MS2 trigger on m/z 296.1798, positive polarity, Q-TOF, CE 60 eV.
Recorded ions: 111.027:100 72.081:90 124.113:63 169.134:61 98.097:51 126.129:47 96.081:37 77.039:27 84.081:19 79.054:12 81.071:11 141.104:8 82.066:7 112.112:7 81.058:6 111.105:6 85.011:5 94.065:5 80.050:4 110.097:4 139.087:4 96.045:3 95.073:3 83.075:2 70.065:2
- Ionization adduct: [M+H]+
- Composition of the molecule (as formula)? C15H25N3OS
- SMILES: CCN1CCCC(CNC(=O)NCCc2cccs2)C1
